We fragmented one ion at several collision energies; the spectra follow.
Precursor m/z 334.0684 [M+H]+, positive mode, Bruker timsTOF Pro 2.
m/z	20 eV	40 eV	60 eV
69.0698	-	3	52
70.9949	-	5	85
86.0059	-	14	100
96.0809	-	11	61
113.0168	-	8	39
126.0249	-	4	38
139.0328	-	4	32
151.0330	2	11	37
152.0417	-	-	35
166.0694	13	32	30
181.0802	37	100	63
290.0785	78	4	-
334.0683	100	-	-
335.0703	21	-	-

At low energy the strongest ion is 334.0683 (C15H16N3O2S2+), but at high energy 86.0059 (C3H4NS+) outgrows it.
FRAGMENTS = 290.0785 C14H16N3S2+; 166.0694 C9H12NS+; 139.0328 C6H7N2S+; 86.0059 C3H4NS+; 69.0698 C5H9+
FORMULA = C15H15N3O2S2
SMILES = O=c1oc(-c2cccs2)nn1Cc1csc(C2CCCC2)n1
